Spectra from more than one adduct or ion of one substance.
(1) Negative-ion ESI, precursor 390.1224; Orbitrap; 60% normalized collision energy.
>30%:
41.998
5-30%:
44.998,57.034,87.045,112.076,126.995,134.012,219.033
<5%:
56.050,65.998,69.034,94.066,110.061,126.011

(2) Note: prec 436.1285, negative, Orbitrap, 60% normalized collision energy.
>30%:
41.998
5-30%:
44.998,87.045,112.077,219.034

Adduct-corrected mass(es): 391.1297 from 390.1224 as [M-H]-, 391.1303 from 436.1285 as [M+HCOO]-.
{"formula": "C19H22ClN3O4", "fragments": "from the [M-H]- precursor, 126.995 C6H4ClO-, 112.076 C6H10NO-, 87.045 C4H7O2-, 57.034 C3H5O-, 41.998 CNO-", "smiles": "COCC1(O)CCN(C(=O)Nc2ccnc(Oc3ccccc3Cl)c2)CC1"}
